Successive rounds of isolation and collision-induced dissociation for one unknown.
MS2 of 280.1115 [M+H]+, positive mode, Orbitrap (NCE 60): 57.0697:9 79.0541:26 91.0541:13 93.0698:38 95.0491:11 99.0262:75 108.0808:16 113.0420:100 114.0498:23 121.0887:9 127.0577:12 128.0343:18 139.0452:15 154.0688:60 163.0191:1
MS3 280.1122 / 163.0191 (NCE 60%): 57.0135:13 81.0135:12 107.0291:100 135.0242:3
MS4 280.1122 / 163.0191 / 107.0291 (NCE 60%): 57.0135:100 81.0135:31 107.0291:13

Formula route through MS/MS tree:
C13H18N3O2S+, minus C6H13O2 gives C7H5N3S+
{"formula": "C13H17N3O2S", "smiles": "Cc1ocnc1C(=O)NCc1nc(C(C)(C)C)cs1"}
